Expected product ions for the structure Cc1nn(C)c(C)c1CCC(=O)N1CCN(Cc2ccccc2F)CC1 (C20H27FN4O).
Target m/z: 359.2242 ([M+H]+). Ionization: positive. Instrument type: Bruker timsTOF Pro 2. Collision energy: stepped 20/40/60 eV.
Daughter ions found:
109.045 25 C7H6F+
123.092 64
165.103 4 C9H13N2O+
195.130 24 C11H16FN2+
359.225 100 C20H28FN4O+
CCS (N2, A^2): 182.3
